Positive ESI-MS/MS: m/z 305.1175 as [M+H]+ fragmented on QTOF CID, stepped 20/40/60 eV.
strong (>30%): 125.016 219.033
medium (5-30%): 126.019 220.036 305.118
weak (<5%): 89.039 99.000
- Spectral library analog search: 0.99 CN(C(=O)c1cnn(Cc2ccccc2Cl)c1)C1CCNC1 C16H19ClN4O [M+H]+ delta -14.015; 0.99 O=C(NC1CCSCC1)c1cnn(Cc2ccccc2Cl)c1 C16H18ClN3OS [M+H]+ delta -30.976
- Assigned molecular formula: C15H17ClN4O
- PRECURSOR_FORMULA: C15H18ClN4O+
- Main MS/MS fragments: 219.033 C11H8ClN2O+, 125.016 C7H6Cl+, 89.039 C7H5+
- Rings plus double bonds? 9
- Top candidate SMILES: O=C(c1cnn(Cc2ccccc2Cl)c1)N1CCNCC1
